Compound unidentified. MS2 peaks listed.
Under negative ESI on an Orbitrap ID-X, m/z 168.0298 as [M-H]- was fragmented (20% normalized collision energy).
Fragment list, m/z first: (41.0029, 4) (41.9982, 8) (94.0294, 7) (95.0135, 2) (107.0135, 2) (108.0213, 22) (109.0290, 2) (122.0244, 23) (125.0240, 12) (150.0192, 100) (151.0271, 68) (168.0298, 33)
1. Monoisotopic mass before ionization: 169.0375
2. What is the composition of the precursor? C7H6NO4-
3. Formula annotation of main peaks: 151.0271 C7H5NO3-, 150.0192 C7H4NO3-, 122.0244 C6H4NO2-, 108.0213 C6H4O2-, 41.9982 CNO-
4. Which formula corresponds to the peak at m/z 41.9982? CNO-
5. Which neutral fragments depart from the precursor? H2O (water) to 150.0192
6. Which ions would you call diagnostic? 41.9982 = cyanate
7. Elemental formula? C7H7NO4
8. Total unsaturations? 5
9. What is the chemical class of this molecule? Benzenoids > Benzene and substituted derivatives > Benzoic acids and derivatives
10. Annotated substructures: amide; phenol; benzene ring
11. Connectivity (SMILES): O=C(NO)c1ccc(O)c(O)c1
12. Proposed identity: Didox
